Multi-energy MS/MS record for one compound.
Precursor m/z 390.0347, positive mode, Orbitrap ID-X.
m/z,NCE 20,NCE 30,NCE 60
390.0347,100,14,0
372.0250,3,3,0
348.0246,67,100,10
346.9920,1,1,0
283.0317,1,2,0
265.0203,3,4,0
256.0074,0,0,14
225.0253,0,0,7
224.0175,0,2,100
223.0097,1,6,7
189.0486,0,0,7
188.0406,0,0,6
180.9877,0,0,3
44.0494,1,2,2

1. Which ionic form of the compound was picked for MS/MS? [M+H]+
2. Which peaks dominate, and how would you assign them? 348.0246 C12H15ClN3O3S2+
3. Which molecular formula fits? C14H16ClN3O4S2
4. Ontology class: Benzenesulfonamides
5. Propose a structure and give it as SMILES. CC(=O)Nc1nc(C)c(-c2ccc(Cl)c(S(=O)(=O)NCCO)c2)s1
6. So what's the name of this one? PIK-93
